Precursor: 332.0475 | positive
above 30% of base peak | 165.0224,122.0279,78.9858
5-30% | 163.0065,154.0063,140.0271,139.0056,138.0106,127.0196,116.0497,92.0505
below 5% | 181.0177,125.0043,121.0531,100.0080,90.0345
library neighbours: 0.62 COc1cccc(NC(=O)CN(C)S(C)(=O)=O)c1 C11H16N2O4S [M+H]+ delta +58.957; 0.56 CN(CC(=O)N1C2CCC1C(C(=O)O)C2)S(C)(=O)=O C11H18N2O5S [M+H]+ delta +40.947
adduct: [M+H]+
formula: C12H14ClN3O4S
fragments: 181.0177 C8H6ClN2O+; 122.0279 C3H8NO2S+; 78.9858 CH3O2S+
groups: methoxy; sulfonamide; benzene ring; aryl chloride
smiles: COc1c(Cl)cccc1-c1noc(CN(C)S(C)(=O)=O)n1
instrument: Bruker timsTOF Pro 2
collision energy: 60 eV
ccs: 165.7
